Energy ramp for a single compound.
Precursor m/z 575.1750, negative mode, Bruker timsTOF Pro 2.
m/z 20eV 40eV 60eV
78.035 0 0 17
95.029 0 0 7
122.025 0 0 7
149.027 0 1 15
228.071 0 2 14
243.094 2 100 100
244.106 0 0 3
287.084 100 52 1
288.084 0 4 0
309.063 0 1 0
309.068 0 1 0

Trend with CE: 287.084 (C15H12FN2O3-) dominant early, 243.094 (C14H12FN2O-) dominant late.
- Note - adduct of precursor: [2M-H]-
- Assign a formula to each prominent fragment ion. 287.084 C15H12FN2O3-; 243.094 C14H12FN2O-; 78.035 C5H4N-
- Formula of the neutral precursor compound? C15H13FN2O3
- Top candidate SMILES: c1(F)ccc(C(C)NC(=O)c2ccnc(C(=O)O)c2)cc1
- Can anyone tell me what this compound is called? 4-{[1-(4-fluorophenyl)ethyl]carbamoyl}pyridine-2-carboxylic acid
